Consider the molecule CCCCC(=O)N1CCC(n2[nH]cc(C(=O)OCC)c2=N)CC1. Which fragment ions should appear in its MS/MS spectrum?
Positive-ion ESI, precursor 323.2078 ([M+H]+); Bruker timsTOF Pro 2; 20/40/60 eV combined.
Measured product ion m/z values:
M/Z | 323.208 | 277.167 | 84.081 | 168.139 | 239.151 | 110.036 | 156.077 | 168.077 | 128.046 | 193.109 | 305.197
Height | 1.00 | 0.84 | 0.66 | 0.32 | 0.30 | 0.18 | 0.12 | 0.07 | 0.04 | 0.03 | 0.02
assignment | C16H27N4O3+ | C14H21N4O2+ | C5H10N+ | C10H18NO+ | C11H19N4O2+ | C4H4N3O+ | C6H10N3O2+ | C7H10N3O2+ | C4H6N3O2+ | C9H13N4O+ | C16H25N4O2+
CCS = 177.7
